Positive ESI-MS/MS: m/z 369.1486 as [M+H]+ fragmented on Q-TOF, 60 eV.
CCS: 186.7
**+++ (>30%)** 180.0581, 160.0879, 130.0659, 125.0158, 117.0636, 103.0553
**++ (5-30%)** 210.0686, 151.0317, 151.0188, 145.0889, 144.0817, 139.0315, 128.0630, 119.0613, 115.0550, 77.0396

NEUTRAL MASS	368.1404
PRECURSOR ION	C20H22ClN4O+
FRAGMENTS	210.0686 C11H13ClNO+; 180.0581 C10H11ClN+; 145.0889 C10H11N+; 144.0817 C10H10N+; 139.0315 C8H8Cl+; 130.0659 C9H8N+; 125.0158 C7H6Cl+; 103.0553 C8H7+
FORMULA	C20H21ClN4O
RDBE	12
GROUPS	tertiary amine, benzene ring, morpholine, aryl chloride
SMILES	Cn1c(CN2CCOC(c3cccc(Cl)c3)C2)nnc1-c1ccccc1
